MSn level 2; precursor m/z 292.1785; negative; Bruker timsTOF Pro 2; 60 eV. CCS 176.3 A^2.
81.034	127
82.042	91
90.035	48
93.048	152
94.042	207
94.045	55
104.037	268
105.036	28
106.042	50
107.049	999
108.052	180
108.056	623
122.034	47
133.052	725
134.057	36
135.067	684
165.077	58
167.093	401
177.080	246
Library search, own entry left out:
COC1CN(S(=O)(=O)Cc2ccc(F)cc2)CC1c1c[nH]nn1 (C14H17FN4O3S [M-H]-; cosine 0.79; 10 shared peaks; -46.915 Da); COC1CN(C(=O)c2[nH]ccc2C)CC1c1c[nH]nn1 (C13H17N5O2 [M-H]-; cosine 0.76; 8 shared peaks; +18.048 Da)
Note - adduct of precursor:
[M-H]-
Enter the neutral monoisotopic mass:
293.1852
Formula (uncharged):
C14H23N5O2
Fragment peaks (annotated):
167.093 C7H11N4O-; 135.067 C6H7N4-; 133.052 C6H5N4-; 108.056 C5H6N3-; 107.049 C7H7O-; 104.037 C6H4N2-; 94.042 C4H4N3-; 93.048 C5H5N2-
Top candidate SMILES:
CCN(CC(=O)N1CC(OC)C(c2c[nH]nn2)C1)C1CC1
Q: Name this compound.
2-[cyclopropyl(ethyl)amino]-1-[(3S,4S)-3-methoxy-4-(1H-1,2,3-triazol-4-yl)pyrrolidin-1-yl]ethan-1-one
